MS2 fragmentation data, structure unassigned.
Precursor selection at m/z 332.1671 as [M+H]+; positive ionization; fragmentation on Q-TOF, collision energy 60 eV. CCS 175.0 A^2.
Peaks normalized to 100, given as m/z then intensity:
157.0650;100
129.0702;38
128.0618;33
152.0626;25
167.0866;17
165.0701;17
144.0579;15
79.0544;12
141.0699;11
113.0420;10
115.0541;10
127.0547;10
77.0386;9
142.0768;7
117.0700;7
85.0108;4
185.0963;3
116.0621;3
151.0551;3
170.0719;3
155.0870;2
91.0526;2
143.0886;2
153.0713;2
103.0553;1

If [M+H]+ is correct, the neutral compound is 332.1671 - 1.0073 = 331.1598 Da.
At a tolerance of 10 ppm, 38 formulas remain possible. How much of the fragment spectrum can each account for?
C9H23F2N7O2S -1.1 ppm, 71%
C19H25NO2S -2.3 ppm, 96%
C19H22FNO3 +4.4 ppm, 93%
C13H23FN5O2P +7.5 ppm, 91%
C22H21NO2 +7.8 ppm, 91%
C19H25NO2S accounts for m/z 113.0420 as C6H9S+, something the runner-up C19H22FNO3 cannot do.
Preferred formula C19H25NO2S -- -2.3 ppm, RDBE 8, strongest fragment support.
Annotated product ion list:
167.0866 C13H11+, loss of C6H15NO2S
165.0701 C13H9+, loss of C6H17NO2S
157.0650 C11H9O+, loss of C8H17NOS
152.0626 C12H8+, loss of C7H18NO2S
144.0579 C10H8O+, loss of C9H18NOS
141.0699 C11H9+, loss of C8H17NO2S
129.0702 C10H9+, loss of C9H17NO2S
128.0618 C10H8+, loss of C9H18NO2S
79.0544 C6H7+, loss of C13H19NO2S
Substructure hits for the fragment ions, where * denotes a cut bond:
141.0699 *CC1(*)CCCc2ccccc21
129.0702 *C1(*)CCCc2ccccc21
128.0618 *C1(*)CCCc2ccccc21
79.0544 *c1ccccc1*
Confirmed: O=C(NCC1(O)CCSCC1)C1CC12CCCc1ccccc12 (C19H25NO2S).
